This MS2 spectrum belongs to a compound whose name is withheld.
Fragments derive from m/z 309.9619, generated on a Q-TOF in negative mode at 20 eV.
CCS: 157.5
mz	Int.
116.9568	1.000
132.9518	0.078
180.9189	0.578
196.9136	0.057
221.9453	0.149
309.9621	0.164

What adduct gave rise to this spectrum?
[M-H]-
Give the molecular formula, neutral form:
C9H10ClNO5S2
Annotated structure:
O=C(O)C1COCCN1S(=O)(=O)c1sccc1Cl
